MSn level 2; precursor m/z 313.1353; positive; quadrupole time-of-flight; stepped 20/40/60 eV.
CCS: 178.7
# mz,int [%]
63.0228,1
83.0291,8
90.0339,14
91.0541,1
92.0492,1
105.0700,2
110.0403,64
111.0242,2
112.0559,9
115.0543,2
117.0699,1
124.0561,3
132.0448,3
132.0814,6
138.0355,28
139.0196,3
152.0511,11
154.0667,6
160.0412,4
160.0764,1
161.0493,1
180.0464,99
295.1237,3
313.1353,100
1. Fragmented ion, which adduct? [M+H]+
2. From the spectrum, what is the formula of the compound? C18H17FN2O2
3. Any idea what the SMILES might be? CC(=O)Nc1cc(C(=O)Nc2ccc3c(c2)CCC3)ccc1F
